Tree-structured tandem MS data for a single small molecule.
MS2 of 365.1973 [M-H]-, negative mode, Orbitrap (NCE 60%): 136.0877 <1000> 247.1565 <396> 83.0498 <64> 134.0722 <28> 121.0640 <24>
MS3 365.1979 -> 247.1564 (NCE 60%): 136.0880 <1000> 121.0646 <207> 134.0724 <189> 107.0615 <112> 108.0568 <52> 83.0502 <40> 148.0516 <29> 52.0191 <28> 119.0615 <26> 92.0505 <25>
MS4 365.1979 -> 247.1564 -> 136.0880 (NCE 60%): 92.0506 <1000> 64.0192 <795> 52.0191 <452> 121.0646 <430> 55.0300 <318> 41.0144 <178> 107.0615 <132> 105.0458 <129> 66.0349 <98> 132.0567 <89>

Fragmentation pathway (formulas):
C21H25N4O2- -(C8H6O)-> C13H19N4O- -(C6H9NO)-> C7H10N3-
- Determine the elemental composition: C21H26N4O2
- Any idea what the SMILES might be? Cn1nc2c(c1NC(=O)C1CCCN(C(=O)Cc3ccccc3)C1)CCC2
